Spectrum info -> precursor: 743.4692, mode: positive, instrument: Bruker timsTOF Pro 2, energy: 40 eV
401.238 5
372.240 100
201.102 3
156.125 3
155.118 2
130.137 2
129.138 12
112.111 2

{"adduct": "[2M+H]+", "formula": "C20H29N5O2", "fragments": "372.240 C20H30N5O2+; 201.102 C12H13N2O+; 129.138 C7H17N2+", "smiles": "CCCN1CCC(NC(=O)NC(C)c2ccc(-n3c(C)c[nH]c3=O)cc2)C1"}
